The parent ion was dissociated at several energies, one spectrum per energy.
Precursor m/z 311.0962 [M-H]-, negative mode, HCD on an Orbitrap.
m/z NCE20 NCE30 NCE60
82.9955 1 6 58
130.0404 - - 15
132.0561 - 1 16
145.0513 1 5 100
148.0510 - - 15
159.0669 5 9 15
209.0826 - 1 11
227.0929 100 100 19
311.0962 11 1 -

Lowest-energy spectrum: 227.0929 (C12H11N4O-) on top. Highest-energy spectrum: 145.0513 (C7H5N4-) on top.
Deduce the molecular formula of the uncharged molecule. C16H16N4OS
Putative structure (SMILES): OC(CNc1ncnc2ncccc12)(c1cccs1)C1CC1
